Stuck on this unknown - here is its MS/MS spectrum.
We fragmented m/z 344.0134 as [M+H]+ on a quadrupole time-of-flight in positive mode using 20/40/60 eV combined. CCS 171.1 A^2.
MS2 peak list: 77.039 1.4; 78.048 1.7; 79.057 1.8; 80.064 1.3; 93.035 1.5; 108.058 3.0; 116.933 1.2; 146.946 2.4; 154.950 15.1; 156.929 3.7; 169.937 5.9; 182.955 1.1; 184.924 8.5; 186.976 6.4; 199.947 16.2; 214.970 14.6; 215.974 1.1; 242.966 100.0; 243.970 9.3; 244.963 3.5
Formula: C13H14BrNO5
Smiles: COc1cc(C(=O)NC2(C(=O)O)CC2)cc(OC)c1Br
